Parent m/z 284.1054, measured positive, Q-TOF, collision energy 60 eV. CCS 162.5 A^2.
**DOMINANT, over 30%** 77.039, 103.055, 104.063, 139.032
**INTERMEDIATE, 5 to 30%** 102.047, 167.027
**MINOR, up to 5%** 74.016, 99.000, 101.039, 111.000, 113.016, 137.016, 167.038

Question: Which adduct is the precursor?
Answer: [M+H]+
Question: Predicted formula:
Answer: C14H18ClNO3
Question: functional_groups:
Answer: carboxylic acid; amide; benzene ring; aryl chloride
Question: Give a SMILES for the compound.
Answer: Cc1cc(Cl)c(C(=O)NC(C)C(C)C(=O)O)cc1C
